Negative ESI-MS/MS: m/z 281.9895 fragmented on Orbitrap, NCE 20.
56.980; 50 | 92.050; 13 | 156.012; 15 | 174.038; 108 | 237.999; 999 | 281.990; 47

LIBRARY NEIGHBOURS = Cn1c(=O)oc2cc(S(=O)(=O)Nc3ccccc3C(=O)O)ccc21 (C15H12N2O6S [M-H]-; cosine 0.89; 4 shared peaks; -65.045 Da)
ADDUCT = [M-H]-
FORMULA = C11H9NO4S2
NEUTRAL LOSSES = CO2 (carbon dioxide) to 237.999
SMILES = O=C(O)c1cc(S(=O)(=O)Nc2ccccc2)cs1
